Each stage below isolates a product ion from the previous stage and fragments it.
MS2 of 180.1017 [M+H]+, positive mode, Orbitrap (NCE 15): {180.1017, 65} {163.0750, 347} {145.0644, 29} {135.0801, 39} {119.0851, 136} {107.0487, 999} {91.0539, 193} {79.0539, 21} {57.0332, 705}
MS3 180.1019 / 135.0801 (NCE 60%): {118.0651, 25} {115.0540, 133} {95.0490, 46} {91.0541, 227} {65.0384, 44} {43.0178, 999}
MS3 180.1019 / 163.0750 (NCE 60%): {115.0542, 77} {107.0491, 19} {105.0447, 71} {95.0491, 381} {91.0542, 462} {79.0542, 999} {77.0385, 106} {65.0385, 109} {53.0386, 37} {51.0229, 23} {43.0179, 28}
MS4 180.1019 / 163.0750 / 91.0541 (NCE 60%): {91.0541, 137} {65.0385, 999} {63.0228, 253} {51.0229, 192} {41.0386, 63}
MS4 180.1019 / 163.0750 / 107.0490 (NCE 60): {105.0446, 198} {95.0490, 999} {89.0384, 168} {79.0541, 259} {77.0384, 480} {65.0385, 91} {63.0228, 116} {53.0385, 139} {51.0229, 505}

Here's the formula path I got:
C10H14NO2+, minus CH3NO gives C9H11O+
C10H14NO2+, minus H3N gives C10H11O2+, minus C3H4O2 gives C7H7+
C10H14NO2+, minus H3N gives C10H11O2+, minus C3H4O gives C7H7O+
1. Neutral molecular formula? C10H13NO2
2. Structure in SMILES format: CC(C(=O)O)C(N)c1ccccc1
